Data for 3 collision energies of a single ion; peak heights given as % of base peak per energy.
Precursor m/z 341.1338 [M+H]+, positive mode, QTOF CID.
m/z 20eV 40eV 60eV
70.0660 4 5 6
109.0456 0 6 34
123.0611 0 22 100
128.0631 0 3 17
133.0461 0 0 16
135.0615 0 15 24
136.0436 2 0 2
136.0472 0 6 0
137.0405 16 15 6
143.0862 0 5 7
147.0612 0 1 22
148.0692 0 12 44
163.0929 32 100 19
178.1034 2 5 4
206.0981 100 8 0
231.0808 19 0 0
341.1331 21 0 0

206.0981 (C12H13FNO+) is most intense at low collision energy but is overtaken by 123.0611 (C8H8F+) at high collision energy.
1. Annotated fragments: 206.0981 C12H13FNO+; 163.0929 C11H12F+; 148.0692 C10H9F+; 147.0612 C10H8F+; 135.0615 C9H8F+; 133.0461 C9H6F+; 123.0611 C8H8F+; 109.0456 C7H6F+
2. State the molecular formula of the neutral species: C16H21FN2O3S
3. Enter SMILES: Cc1cc(F)ccc1C1CCCN1C(=O)NC1CCS(=O)(=O)C1
4. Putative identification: N-(1,1-dioxo-1lambda6-thiolan-3-yl)-2-(4-fluoro-2-methylphenyl)pyrrolidine-1-carboxamide
